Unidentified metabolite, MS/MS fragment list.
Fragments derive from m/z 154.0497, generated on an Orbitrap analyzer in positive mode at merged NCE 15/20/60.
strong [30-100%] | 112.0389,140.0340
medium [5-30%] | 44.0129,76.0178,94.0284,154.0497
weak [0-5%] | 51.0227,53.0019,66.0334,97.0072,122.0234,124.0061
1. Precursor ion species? [M+H]+
2. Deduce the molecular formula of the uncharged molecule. C7H7NO3
3. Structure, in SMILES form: C(=O)(OC)c1ccc(O)cn1
